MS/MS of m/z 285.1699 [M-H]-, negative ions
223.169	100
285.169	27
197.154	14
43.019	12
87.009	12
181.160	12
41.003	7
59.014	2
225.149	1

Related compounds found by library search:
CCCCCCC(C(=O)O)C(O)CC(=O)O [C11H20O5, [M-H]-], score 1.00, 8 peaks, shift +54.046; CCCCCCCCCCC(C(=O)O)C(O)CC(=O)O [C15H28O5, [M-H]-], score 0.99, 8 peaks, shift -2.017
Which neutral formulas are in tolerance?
C16H27FOS (+1.8 ppm), C9H19FN10 (-2.2 ppm), C15H26O5 (-3.0 ppm), C11H22F4N4 (-3.1 ppm); 5 CHNOPSFCl formulas within 5 ppm
What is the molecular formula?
C15H26O5
Molecular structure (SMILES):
CCCCCC=CCCCC(C(=O)O)C(O)CC(=O)O
MS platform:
Orbitrap ID-X
Collision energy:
merged NCE 20/30/60
